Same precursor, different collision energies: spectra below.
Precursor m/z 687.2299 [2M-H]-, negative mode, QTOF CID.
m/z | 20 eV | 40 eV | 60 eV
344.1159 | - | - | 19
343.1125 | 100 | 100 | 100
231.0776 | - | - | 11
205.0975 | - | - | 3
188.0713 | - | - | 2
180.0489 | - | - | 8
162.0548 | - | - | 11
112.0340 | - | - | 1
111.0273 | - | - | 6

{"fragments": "343.1125 C18H19N2O3S-, 231.0776 C12H11N2O3-, 162.0548 C9H8NO2-", "formula": "C18H20N2O3S", "smiles": "CCc1ccc(C(=O)N2CCN(C(=O)c3cccc(O)c3)CC2)s1"}
